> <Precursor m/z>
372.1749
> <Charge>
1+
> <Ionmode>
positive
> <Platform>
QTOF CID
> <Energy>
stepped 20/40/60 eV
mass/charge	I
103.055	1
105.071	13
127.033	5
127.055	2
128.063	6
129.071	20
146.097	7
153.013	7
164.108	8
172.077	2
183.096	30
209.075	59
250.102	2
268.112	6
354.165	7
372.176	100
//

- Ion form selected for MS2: [M+H]+
- Mass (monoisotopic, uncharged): 371.1667
- Candidate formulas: C15H28F3N3S2 (-0.1 ppm), C20H25N3O2S (+2.4 ppm), C15H26ClN7S (+4.7 ppm), C12H23F6N3O3 (+8.8 ppm); 68 CHNOPSFCl formulas within 10 ppm
- Elemental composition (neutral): C20H25N3O2S
- RDBE: 10
- Structure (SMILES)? CC1(C)CCc2nc(NC(=O)N3CC(O)CC3c3ccccc3)sc2C1
